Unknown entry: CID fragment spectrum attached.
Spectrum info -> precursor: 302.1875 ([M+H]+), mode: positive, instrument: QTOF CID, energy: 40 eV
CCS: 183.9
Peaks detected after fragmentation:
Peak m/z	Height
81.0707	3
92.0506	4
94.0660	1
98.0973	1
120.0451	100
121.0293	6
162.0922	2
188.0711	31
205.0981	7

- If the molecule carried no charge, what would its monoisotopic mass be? 301.1790
- Which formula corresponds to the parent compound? C17H23N3O2
- Molecular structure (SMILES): C1CCC(N)C(NC(=O)c2ccc(NC(=O)C3CC3)cc2)C1
